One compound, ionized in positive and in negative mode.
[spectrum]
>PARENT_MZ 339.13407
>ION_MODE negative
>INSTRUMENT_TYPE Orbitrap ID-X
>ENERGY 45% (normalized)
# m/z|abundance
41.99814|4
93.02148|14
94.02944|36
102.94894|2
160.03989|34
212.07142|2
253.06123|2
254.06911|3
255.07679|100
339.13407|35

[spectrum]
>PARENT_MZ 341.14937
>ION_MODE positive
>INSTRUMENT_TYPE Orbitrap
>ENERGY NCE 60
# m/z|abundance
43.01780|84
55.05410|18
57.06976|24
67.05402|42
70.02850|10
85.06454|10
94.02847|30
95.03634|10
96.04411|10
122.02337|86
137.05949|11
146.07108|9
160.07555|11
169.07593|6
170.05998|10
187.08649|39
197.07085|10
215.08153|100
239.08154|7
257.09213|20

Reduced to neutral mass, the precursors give 340.1413 from 339.13407 as [M-H]-, 340.1421 from 341.14937 as [M+H]+.
- What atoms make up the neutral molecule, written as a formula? C19H20N2O4
- Peak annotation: from the [M-H]- precursor, 255.07679 C14H11N2O3-, 160.03989 C9H6NO2-, 94.02944 C5H4NO-, 93.02148 C5H3NO-, 41.99814 CNO-
- Molecular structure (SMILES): c1cnc(OC2CCOCC2)cc1C(=O)Nc1ccc(C(C)=O)cc1
- What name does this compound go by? N-(4-acetylphenyl)-2-(oxan-4-yloxy)pyridine-4-carboxamide
